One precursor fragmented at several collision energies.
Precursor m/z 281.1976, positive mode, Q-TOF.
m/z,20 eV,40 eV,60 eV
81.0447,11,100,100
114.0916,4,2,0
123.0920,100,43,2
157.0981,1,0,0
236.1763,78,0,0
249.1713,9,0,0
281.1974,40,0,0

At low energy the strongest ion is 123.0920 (C7H11N2+), but at high energy 81.0447 (C4H5N2+) outgrows it.
Adduct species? [M+H]+. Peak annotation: 236.1763 C13H22N3O+; 123.0920 C7H11N2+; 81.0447 C4H5N2+. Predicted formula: C14H24N4O2. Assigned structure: COCC1(C(N)=O)CCCN1Cc1ccn(C(C)C)n1.
